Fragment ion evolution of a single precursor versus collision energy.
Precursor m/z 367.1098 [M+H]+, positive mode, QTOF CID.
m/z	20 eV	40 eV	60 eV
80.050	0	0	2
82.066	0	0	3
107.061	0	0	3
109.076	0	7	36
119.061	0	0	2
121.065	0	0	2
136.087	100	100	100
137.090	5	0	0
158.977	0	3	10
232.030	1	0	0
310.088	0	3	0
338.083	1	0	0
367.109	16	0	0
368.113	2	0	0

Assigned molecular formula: C17H20Cl2N4O
Compound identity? N-[3-(2,6-dichlorophenyl)propyl]-1-methyl-1H,4H,5H,6H,7H-pyrazolo[4,3-c]pyridine-4-carboxamide
Proposed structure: Cn1ncc2c1CCNC2C(=O)NCCCc1c(Cl)cccc1Cl
